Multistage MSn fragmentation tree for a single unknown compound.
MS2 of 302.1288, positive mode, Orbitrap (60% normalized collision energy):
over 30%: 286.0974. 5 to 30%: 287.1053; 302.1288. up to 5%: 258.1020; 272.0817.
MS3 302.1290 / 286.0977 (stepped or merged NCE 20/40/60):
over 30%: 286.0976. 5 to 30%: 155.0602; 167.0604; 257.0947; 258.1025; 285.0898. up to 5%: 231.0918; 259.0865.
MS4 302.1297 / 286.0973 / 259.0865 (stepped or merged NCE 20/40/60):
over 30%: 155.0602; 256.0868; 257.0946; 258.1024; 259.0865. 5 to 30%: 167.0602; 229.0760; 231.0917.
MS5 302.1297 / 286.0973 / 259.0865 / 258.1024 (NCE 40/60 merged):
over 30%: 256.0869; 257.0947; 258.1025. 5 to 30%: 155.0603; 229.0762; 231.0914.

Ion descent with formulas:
C19H16N3O+, minus CH4 gives C18H12N3O+, minus CHN gives C17H11N2O+
1. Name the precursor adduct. [M+H]+
2. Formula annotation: C19H15N3O
3. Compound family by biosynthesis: Alkaloids / Tryptophan alkaloids
4. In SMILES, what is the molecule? CN1C2=C3N=c4ccccc4=C3CCN2C(=O)c2ccccc21
5. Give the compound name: Dehydroevodiamine
6. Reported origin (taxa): Tetradium ruticarpum
